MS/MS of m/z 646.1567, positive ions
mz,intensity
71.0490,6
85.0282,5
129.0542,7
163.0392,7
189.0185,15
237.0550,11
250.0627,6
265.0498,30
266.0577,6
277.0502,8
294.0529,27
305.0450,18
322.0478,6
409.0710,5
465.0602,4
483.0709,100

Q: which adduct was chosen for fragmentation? [M+NH4]+
Monoisotopic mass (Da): 628.1217
Candidate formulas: C30H25FO14 (+0.1 ppm), C26H29F5O8S2 (+0.8 ppm), C33H24O13 (+1.9 ppm), C35H22ClFN6OS (-3.1 ppm); 586 CHNOPSFCl formulas within 5 ppm
Formula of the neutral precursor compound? C33H24O13
Anyone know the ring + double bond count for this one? 22
Canonical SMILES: CC1OC(Oc2ccc3ccc(=O)oc3c2-c2c(O)ccc3cc(Oc4ccc5ccc(=O)oc5c4)c(=O)oc23)C(O)C(O)C1O
Compound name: Edgeworoside A
Instrument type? Orbitrap ID-X
Collision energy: NCE 15/20/60 merged
